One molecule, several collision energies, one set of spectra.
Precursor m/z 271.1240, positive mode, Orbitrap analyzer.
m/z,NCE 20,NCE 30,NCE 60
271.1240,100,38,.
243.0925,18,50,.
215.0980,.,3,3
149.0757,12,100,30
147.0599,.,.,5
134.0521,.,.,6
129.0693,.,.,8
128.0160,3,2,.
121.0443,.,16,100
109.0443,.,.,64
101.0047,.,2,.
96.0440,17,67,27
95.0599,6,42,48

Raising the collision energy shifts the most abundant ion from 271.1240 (C16H16FN2O+) to 121.0443 (C8H6F+).
ADDUCT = [M+H]+
FRAGMENTS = 243.0925 C14H12FN2O+; 149.0757 C10H10F+; 121.0443 C8H6F+; 109.0443 C7H6F+; 96.0440 C5H6NO+; 95.0599 C5H7N2+
FORMULA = C16H15FN2O
SMILES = O=C(Nc1ccncc1)C1(c2ccc(F)cc2)CCC1
